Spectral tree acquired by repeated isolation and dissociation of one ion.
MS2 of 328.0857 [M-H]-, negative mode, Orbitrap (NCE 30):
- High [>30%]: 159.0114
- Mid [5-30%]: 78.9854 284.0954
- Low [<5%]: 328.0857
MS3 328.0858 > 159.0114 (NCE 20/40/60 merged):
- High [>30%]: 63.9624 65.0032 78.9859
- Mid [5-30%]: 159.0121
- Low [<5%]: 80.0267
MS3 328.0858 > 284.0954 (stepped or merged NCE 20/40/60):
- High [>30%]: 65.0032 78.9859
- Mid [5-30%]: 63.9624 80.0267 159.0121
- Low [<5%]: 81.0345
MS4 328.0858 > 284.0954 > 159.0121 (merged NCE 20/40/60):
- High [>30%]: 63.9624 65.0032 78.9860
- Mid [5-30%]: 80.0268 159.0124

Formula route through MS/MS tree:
C14H18NO6S- -(C8H11NO3)-> C6H7O3S-
C14H18NO6S- -(CO2)-> C13H18NO4S- -(C7H11NO)-> C6H7O3S-
Q: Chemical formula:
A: C14H19NO6S
Q: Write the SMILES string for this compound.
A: Cc1oc(C(=O)N2CCCCC2CC(=O)O)cc1S(C)(=O)=O
